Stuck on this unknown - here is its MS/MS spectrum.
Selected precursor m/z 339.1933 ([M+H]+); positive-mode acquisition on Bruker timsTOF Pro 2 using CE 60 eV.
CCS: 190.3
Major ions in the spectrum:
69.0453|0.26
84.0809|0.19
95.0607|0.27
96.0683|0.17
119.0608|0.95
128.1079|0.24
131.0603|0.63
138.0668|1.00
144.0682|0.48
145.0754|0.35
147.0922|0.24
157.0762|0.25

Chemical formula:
C18H22N6O
Can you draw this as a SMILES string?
Cc1n[nH]c(C)c1NC(=O)N1CCC(c2c[nH]c3ncccc23)CC1
Identify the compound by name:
N-(3,5-dimethyl-1H-pyrazol-4-yl)-4-{1H-pyrrolo[2,3-b]pyridin-3-yl}piperidine-1-carboxamide
